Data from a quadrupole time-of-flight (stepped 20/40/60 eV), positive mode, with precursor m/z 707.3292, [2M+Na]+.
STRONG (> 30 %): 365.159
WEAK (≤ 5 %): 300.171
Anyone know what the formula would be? C18H22N4O3. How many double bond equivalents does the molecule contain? 10.
